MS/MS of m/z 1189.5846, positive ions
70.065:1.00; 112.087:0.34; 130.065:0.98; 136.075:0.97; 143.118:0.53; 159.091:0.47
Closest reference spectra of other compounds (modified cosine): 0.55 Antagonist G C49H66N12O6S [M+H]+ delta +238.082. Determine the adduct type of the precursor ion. [M+Na]+. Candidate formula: C56H78N16O12. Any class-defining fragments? 159.091 = tryptophan immonium, 136.075 = tyrosine immonium, 130.065 = indolylmethyl (quinolinium), 70.065 = pyrrolinium (proline/pyrrolidine immonium). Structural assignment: CCNC(=O)C1CCCN1C(=O)C(CCCN=C(N)N)NC(=O)C(CC(C)C)NC(=O)C(C)NC(=O)C(Cc1ccc(O)cc1)NC(=O)C(CO)NC(=O)C(Cc1c[nH]c2ccccc12)NC(=O)C(Cc1cnc[nH]1)NC(=O)C1CCC(=O)N1. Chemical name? Alarelin. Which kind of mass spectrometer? Orbitrap ID-X. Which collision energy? NCE 45%.
